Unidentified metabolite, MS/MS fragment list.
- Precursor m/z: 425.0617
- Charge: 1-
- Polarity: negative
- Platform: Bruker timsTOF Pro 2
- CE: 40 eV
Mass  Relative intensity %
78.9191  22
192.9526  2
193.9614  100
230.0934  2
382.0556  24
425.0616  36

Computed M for [M-H]-: 425.0617 + 1.0073 = 426.0690
Allowing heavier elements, C20H19BrN4O2 fits at -0.4 ppm (RDBE 13).
Annotated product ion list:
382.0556 C19H17BrN3O-, loss of isocyanic acid (CHNO)
193.9614 C8H5BrN-, loss of C12H13N3O2
78.9191 Br-, loss of C20H18N4O2; bromide
These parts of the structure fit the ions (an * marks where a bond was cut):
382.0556 *CCN(*)c1cccc(C(C)NC(=O)c2cc3cc(Br)ccc3[nH]2)c1
193.9614 *c1cc2cc(Br)ccc2[nH]1
Which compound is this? 5-bromo-N-{1-[3-(2-oxoimidazolidin-1-yl)phenyl]ethyl}-1H-indole-2-carboxamide, C20H19BrN4O2, SMILES c1cc(Br)cc2cc(C(=O)NC(C)c3cccc(N4CCNC4=O)c3)[nH]c12.
